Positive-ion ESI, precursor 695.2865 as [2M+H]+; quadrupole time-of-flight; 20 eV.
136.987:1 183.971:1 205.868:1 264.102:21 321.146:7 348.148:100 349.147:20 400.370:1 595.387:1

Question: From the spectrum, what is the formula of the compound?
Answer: C16H18FN5O3
Question: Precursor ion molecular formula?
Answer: C32H37F2N10O6+
